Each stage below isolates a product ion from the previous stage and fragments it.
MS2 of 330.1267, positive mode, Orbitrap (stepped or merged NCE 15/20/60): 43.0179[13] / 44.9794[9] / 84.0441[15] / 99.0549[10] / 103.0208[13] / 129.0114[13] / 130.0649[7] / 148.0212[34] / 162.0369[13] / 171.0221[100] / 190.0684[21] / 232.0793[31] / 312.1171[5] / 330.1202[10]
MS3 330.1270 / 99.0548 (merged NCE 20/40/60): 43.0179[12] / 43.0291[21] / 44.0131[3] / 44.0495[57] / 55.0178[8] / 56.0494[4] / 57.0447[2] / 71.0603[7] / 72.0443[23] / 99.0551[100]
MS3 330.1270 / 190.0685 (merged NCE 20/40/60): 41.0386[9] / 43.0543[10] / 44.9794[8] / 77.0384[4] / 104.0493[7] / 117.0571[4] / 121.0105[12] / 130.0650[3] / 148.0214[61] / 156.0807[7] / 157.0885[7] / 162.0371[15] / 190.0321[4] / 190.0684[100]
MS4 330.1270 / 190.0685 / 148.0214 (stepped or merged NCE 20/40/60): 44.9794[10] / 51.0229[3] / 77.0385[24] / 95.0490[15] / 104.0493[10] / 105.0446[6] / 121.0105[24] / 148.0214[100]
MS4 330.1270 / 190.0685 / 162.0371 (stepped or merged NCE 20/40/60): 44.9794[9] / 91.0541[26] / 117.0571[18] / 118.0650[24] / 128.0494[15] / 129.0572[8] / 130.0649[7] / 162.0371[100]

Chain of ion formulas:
C17H20N3O2S+, minus C13H13NOS gives C4H7N2O+
C17H20N3O2S+, minus C6H8N2O2 gives C11H12NS+, minus C3H6 gives C8H6NS+
C17H20N3O2S+, minus C6H8N2O2 gives C11H12NS+, minus C2H4 gives C9H8NS+
ADDUCT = [M+H]+
FORMULA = C17H19N3O2S
SMILES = CCCn1cc(SCC(=O)Nc2cc(C)on2)c2ccccc21
